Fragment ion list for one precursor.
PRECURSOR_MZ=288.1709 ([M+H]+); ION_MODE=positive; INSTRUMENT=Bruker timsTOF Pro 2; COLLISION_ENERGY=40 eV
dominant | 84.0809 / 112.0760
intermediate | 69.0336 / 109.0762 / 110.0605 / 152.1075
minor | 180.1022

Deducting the [M+H]+ adduct from the precursor gives 288.1709 - 1.0073 = 287.1636 Da.
At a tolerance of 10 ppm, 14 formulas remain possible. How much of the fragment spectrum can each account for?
C16H21N3O2 +0.9 ppm, 100%
C13H22FN3O3 -3.1 ppm, 100%
C9H18FN9O +6.2 ppm, 99%
Tie-break: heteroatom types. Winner C16H21N3O2 (+0.9 ppm, RDBE 8); runner-up C13H22FN3O3 needs more element kinds.
Interpretation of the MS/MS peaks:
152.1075 C9H14NO+, loss of C7H8N2O
112.0760 C6H10NO+, loss of C10H12N2O
110.0605 C6H8NO+, loss of C10H14N2O
109.0762 C6H9N2+, loss of C10H13NO2
84.0809 C5H10N+, loss of C11H12N2O2; tetrahydropyridinium (piperidine type)
69.0336 C4H5O+, loss of C12H17N3O
Substructure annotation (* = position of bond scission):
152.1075 *C1CCCN(C(=O)C2CC2)C1
109.0762 *N(C)c1ccccn1
84.0809 *C1CCCN(*)C1
69.0336 *C(=O)C1CC1
This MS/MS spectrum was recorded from CN(C(=O)C1CCCN(C(=O)C2CC2)C1)c1ccccn1, which has the formula C16H21N3O2.
This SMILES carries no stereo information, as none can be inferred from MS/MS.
